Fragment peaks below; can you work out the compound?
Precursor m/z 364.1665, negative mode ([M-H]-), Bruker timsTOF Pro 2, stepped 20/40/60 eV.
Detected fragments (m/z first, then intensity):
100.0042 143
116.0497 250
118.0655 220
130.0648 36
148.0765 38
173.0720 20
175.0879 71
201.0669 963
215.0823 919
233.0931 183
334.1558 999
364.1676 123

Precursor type [M-H]-; M(neutral) = 364.1665 + 1.0073 = 365.1738 Da.
Candidate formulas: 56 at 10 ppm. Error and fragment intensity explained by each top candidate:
C21H23N3O3 -0.5 ppm, 99%
C16H24ClN7O +1.9 ppm, 95%
C16H26F3N3OS -3.0 ppm, 99%
C18H24FN3O4 -3.6 ppm, 99%
Rather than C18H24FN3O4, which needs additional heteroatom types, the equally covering C21H23N3O3 is selected (-0.5 ppm, RDBE 12).
Fragment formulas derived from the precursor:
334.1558 C20H20N3O2-, loss of formaldehyde (CH2O)
215.0823 C12H11N2O2-, loss of C9H11NO
201.0669 C11H9N2O2-, loss of C10H13NO
118.0655 C8H8N-, loss of C13H14N2O3
116.0497 C8H6N-, loss of C13H16N2O3
Taken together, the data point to O=C(NCC(=O)N1CC(CO)c2ccccc21)N1CCc2ccccc2C1 (C21H23N3O3).
